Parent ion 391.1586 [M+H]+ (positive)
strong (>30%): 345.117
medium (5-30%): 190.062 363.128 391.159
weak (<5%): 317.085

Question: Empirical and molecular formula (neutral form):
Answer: C19H20F2N4O3
Question: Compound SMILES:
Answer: CCOC(=O)c1c(C)nn2c(=O)cc(CN(CC)c3ccc(F)c(F)c3)[nH]c12
Question: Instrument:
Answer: Bruker timsTOF Pro 2
Question: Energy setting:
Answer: 20 eV
Question: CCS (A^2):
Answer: 191.1
